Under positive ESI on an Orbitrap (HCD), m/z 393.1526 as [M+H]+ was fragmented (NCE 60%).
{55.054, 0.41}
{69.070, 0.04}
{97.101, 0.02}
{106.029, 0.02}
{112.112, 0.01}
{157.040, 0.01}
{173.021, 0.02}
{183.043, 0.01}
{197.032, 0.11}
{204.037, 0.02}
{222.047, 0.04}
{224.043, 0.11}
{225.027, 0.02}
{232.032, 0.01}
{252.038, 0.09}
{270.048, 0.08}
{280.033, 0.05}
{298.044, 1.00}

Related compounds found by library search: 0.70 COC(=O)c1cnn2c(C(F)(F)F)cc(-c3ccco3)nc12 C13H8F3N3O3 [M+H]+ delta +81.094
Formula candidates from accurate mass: C16H32Cl2FO3P (+0.8 ppm), C19H19F3N4O2 (-1.8 ppm), C13H27ClF2N4O3S (-1.8 ppm), C10H22F2N6O8 (-3.6 ppm), C25H17FN4 (+4.1 ppm); 72 CHNOPSFCl formulas within 5 ppm
So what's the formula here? C19H19F3N4O2
Unsaturation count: 11
Present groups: amide, piperidine, furan, pyrazole, pyrimidine, trifluoromethyl
Predicted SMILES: CC1CCCC(C)N1C(=O)c1cc2nc(-c3ccco3)cc(C(F)(F)F)n2n1
What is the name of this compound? (2,6-dimethylpiperidin-1-yl)[5-(furan-2-yl)-7-(trifluoromethyl)pyrazolo[1,5-a]pyrimidin-2-yl]methanone
